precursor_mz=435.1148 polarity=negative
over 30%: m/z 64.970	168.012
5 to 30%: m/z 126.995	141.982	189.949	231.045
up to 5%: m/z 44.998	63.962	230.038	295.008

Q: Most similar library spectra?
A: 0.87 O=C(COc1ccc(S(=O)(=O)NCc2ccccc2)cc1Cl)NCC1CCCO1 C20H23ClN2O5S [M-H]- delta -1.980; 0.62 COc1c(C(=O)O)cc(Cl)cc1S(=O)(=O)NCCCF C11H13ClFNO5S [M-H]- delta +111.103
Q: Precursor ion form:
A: [M-H]-
Q: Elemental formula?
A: C21H25ClN2O4S
Q: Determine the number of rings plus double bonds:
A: 10
Q: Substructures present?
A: amide, sulfonamide, benzene ring, aryl chloride
Q: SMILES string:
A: O=C(COc1ccc(S(=O)(=O)NCc2ccccc2)cc1Cl)N1CCCCCC1
Q: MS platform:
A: Orbitrap ID-X
Q: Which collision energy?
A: NCE 45%
